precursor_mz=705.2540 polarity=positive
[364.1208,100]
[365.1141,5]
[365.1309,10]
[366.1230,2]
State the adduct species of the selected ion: [2M+Na]+
Give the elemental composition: C17H19N5OS
Formula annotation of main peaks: 364.1208 C17H19N5NaOS+
Hydrogen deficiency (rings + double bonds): 11
Which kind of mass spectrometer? Bruker timsTOF Pro 2
Collision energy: stepped 20/40/60 eV
Collision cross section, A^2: 259.4
